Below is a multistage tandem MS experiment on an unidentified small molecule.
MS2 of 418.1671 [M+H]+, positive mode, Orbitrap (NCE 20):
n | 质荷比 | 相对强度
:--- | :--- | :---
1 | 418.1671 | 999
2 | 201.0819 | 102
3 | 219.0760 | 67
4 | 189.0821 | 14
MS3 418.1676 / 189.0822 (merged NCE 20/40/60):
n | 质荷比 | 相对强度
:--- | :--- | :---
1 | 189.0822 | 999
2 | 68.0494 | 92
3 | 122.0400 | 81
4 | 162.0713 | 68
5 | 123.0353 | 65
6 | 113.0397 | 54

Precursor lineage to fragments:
C23H21FN5O2+, minus C12H11N3O2 gives C11H10FN2+
- Anyone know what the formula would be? C23H20FN5O2
- Deduced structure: Cc1c[nH]c(=O)n1-c1cccc(C(=O)N2CCc3c(ncn3-c3ccc(F)cc3)C2)c1
